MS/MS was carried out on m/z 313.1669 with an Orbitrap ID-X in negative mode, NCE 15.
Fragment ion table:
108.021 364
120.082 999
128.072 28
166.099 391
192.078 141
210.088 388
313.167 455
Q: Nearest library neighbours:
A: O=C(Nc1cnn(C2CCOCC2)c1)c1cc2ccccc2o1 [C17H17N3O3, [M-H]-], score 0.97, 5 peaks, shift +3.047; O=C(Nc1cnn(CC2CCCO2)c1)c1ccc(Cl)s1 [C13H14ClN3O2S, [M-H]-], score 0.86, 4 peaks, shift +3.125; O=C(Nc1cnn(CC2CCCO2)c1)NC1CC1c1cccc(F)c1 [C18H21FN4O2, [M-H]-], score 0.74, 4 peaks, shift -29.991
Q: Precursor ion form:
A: [M-H]-
Q: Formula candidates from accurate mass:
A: C17H22N4O2 (-0.3 ppm), C10H22N10S (-2.5 ppm), C12H25F3N4S (-3.3 ppm), C12H22F4N4O (+3.8 ppm), C14H28F2O3S (+4.6 ppm); 16 CHNOPSFCl formulas within 5 ppm
Q: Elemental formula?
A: C17H22N4O2
Q: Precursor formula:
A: C17H21N4O2-
Q: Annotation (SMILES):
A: Cc1ccc(NC(=O)Nc2cnn(C3CCOCC3)c2)cc1C
